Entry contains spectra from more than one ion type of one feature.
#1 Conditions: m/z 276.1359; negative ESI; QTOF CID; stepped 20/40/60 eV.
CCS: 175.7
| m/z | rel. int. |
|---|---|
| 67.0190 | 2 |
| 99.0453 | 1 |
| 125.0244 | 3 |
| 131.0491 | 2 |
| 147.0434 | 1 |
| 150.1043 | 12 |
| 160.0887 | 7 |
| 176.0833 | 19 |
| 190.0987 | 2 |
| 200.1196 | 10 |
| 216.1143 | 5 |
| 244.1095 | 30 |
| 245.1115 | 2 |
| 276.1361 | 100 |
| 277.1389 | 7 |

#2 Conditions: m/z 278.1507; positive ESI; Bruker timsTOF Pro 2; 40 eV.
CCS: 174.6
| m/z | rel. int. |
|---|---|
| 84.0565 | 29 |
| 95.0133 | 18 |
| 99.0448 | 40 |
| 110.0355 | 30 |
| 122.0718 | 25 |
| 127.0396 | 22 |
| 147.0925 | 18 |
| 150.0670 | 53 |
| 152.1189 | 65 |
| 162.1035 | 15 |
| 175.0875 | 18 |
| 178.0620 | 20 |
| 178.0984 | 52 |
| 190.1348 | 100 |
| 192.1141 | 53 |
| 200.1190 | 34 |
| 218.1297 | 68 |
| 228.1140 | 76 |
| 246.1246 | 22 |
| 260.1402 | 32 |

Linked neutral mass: 277.1432 from 276.1359 as [M-H]-; 277.1434 from 278.1507 as [M+H]+
1. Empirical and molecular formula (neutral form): C14H19N3O3
2. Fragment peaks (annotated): from the [M+H]+ precursor, 228.1140 C13H14N3O+, 218.1297 C12H16N3O+, 192.1141 C10H14N3O+, 190.1348 C11H16N3+, 152.1189 C8H14N3+
3. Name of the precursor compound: methyl 2-[(5-cyclopentyl-1H-pyrazol-3-yl)carbamoyl]cyclopropane-1-carboxylate
4. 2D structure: C1CCC(c2cc(NC(=O)C3CC3C(=O)OC)n[nH]2)C1
